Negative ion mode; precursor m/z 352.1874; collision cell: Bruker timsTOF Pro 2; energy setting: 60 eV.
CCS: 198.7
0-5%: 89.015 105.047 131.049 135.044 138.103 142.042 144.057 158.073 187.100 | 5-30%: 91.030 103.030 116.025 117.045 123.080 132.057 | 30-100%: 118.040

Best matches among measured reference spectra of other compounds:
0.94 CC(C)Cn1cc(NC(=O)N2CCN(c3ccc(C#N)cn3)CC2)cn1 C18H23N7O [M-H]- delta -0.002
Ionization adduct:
[M-H]-
What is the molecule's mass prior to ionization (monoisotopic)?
353.1964
Which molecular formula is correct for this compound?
C18H23N7O
Compound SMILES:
CCCc1cc(NC(=O)N2CCN(c3ccc(C#N)cn3)CC2)n(C)n1
Library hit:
4-(5-cyanopyridin-2-yl)-N-(1-methyl-3-propyl-1H-pyrazol-5-yl)piperazine-1-carboxamide
